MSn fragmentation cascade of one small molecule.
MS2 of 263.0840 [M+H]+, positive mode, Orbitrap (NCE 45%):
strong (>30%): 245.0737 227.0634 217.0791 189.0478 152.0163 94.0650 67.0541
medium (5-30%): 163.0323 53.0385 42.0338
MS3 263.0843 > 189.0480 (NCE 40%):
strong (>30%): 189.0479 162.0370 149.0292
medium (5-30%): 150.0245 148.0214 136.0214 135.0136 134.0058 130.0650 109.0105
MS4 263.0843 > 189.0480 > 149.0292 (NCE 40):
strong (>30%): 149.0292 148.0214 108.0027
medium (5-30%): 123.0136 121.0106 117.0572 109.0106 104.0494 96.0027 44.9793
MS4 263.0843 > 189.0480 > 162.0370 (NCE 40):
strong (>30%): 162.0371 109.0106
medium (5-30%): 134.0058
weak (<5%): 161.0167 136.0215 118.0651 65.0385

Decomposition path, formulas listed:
C13H15N2O2S+ -(C3H6O2)-> C10H9N2S+ -(C2H2N)-> C8H7NS+
C13H15N2O2S+ -(C3H6O2)-> C10H9N2S+ -(CHN)-> C9H8NS+
FORMULA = C13H14N2O2S
SMILES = O=C(O)C1CCCN(c2nc3ccccc3s2)C1
